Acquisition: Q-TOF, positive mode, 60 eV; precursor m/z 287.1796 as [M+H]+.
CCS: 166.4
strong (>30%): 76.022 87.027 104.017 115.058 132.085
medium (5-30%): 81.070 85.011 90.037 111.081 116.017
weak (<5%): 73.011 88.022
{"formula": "C14H26N2O2S", "smiles": "CC1CC(NC(=O)N2CCSCCC2C)CC(C)O1"}
